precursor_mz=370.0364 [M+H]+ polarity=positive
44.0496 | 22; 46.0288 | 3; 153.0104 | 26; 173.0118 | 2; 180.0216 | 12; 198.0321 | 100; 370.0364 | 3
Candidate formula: C15H13Cl2N3O4
Precursor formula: C15H14Cl2N3O4+
Give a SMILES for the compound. c1cc([N+](=O)[O-])cc(Cl)c1NC(=O)c1cc(Cl)ccc1OCCN
Which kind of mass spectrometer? Orbitrap ID-X
CE: NCE 20
